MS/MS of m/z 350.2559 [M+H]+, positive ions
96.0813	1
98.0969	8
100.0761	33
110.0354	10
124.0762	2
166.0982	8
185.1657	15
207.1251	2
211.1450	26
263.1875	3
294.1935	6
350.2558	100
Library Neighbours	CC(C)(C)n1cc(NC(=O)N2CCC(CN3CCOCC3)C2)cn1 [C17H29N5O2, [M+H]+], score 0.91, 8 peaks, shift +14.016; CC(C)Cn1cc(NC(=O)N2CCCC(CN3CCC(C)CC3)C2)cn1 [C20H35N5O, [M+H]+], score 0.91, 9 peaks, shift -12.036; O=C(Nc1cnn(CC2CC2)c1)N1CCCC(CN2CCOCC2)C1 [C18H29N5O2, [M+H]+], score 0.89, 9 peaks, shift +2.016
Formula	C18H31N5O2
Groups	tertiary amine, urea, piperidine, morpholine, pyrazole
Smiles	N1(CC2CCCN(C(=O)Nc3cnn(C(C)(C)C)c3)C2)CCOCC1
Instrument	Bruker timsTOF Pro 2
Collision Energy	stepped 20/40/60 eV
Ccs	189.3
